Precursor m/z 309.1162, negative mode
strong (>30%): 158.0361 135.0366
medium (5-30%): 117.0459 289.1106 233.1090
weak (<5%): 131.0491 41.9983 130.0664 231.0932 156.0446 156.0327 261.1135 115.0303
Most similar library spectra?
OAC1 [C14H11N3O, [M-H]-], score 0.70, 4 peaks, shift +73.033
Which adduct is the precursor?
[M-H]-
Proposed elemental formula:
C17H15FN4O
Can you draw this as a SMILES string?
Cc1ccc(Cc2n[nH]c(Nc3ccccc3F)nc2=O)cc1
MS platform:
Orbitrap ID-X
CE:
NCE 60
